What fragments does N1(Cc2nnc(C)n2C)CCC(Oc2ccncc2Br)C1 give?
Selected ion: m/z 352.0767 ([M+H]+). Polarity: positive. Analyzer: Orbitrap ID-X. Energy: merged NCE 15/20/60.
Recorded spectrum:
> (55.0543, 2)
> (82.0651, 59)
> (83.0729, 9)
> (98.0713, 3)
> (110.0713, 6)
> (179.1289, 100)
> (255.0126, 5)
